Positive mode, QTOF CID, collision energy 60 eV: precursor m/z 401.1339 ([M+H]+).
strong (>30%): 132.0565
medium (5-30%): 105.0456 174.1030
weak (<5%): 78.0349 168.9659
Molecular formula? C20H25BrN4. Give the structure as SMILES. CC(C)n1ncc2cc(CNC(C)(C)Cc3ccc(Br)cc3)cnc21.
